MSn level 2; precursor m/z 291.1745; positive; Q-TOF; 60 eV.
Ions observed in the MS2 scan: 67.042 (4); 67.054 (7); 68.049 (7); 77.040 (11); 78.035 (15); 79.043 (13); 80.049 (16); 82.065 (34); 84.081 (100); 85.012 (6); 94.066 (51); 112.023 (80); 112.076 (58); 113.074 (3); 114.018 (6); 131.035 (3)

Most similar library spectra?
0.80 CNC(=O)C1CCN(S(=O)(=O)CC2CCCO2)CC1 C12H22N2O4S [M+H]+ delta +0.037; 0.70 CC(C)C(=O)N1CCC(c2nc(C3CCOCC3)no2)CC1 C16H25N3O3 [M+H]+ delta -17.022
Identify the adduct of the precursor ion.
[M+H]+
What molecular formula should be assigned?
C13H26N2O3S
MS2 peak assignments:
112.076 C6H10NO+, 112.023 C5H6NS+, 84.081 C5H10N+
Contained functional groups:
amide; sulfonamide; piperidine
Structure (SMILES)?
CC(C)C(C)(C)CS(=O)(=O)N1CCC(C(N)=O)CC1
